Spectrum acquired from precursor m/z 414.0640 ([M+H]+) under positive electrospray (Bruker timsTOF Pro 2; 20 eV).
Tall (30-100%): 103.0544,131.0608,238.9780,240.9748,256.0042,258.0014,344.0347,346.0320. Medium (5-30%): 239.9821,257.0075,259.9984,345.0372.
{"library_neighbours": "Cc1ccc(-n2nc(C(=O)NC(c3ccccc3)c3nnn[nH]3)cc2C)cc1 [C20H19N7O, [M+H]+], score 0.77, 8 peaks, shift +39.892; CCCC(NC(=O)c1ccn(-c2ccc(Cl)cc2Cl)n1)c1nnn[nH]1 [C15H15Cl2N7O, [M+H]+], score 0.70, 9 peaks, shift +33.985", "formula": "C18H13Cl2N7O", "fragments": "344.0347 C17H12Cl2N3O+, 256.0042 C10H8Cl2N3O+, 238.9780 C10H5Cl2N2O+", "rdbe": "15", "smiles": "O=C(NC(c1ccccc1)c1nn[nH]n1)c1ccn(-c2ccc(Cl)cc2Cl)n1"}
